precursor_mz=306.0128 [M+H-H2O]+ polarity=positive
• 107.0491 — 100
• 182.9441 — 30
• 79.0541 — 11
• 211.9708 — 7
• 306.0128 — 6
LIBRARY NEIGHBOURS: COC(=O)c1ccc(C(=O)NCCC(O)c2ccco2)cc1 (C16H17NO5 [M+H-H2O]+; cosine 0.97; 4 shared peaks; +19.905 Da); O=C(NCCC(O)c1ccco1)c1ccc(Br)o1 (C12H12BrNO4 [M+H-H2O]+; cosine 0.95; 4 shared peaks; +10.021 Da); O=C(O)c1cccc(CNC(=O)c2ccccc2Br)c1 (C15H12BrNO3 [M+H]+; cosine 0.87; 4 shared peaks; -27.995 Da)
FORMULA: C14H14BrNO3
FRAGMENTS: 211.9708 C8H7BrNO+; 182.9441 C7H4BrO+; 107.0491 C7H7O+; 79.0541 C6H7+
GROUPS: amide; alcohol; benzene ring; furan; aryl bromide
SMILES: O=C(NCCC(O)c1ccoc1)c1cccc(Br)c1
INSTRUMENT: Orbitrap ID-X
COLLISION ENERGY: 20% (normalized)
